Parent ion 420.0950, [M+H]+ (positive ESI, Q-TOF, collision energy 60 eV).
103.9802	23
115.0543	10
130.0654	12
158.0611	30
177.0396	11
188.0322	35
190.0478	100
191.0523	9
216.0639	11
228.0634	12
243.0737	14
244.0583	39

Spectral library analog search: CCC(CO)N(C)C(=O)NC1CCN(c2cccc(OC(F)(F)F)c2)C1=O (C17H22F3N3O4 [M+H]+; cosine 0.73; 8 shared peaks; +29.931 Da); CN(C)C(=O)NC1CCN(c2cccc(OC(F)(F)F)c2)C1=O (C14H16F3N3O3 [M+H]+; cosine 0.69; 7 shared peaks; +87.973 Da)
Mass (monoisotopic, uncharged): 419.0875
Formula: C15H16F3N5O4S
Best-matching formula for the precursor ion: C15H17F3N5O4S+
Fragment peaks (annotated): 244.0583 C11H9F3NO2+, 190.0478 C8H7F3NO+, 188.0322 C8H5F3NO+
Output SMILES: CCn1nncc1S(=O)(=O)NC1CCN(c2cccc(OC(F)(F)F)c2)C1=O
